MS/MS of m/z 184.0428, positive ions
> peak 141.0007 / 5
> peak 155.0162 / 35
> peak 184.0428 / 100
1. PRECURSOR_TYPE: [M+H]+
2. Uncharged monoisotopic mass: 183.0354
3. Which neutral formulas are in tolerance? C8H9NO2S (+0.7 ppm), C6H3F2N5 (-0.7 ppm)
4. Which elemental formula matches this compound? C8H9NO2S
5. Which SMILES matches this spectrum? O=C(O)c1cc2c(s1)CCNC2
6. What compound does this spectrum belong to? 4,5,6,7-tetrahydrothieno[3,2-c]pyridine-2-carboxylic acid
7. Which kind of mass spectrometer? Orbitrap ID-X
8. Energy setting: NCE 20%
